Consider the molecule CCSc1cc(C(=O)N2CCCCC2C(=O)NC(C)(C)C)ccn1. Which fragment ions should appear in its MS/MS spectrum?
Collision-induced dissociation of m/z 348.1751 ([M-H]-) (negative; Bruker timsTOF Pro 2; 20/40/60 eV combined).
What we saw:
m/z (Th)	RelativeIntensity	annotation
92.0512	2	C6H6N-
108.9987	33	C5H3NS-
138.0383	33	C7H8NS-
209.1288	40	C11H17N2O2-
220.0672	4	C11H12N2OS-
249.1063	100	C13H17N2OS-
348.1740	29	C18H26N3O2S-
Ion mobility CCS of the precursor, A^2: 185.3
